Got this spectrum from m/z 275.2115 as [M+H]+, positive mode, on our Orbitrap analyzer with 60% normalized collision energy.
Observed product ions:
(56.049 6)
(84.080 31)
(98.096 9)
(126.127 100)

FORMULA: C17H26N2O
SMILES: CCCN1CCCCC1C(=O)Nc1c(C)cccc1C
NAME: Ropivacaine
